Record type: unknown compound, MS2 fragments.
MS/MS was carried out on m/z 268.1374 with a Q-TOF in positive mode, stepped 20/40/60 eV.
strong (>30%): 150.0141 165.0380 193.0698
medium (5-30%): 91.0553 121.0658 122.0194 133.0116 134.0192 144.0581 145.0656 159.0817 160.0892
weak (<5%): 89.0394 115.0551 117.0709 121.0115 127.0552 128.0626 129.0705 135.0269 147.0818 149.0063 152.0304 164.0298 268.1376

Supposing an [M+H]+ ion, M works out to 268.1374 - 1.0073 = 267.1301 Da.
The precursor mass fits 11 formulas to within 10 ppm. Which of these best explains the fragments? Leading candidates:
C14H21NO2S +3.1 ppm, 99%
C9H22ClN5S +6.3 ppm, 86%
C7H18FN7OS +8.9 ppm, 97%
We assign C14H21NO2S, which fits the MS/MS peaks best (+3.1 ppm; RDBE = 5).
Peak-by-peak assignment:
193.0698 C11H13OS+, loss of C3H9NO
165.0380 C9H9OS+, loss of C5H13NO
160.0892 C11H12O+, loss of C3H10NOS
150.0141 C8H6OS+, loss of C6H16NO
121.0658 C8H9O+, loss of C6H13NOS
Result: (2R)-1-[(7-methoxy-2,3,4,5-tetrahydro-1-benzothiepin-5-yl)amino]propan-2-ol | C14H21NO2S | COc1ccc2c(c1)C(NCC(C)O)CCCS2
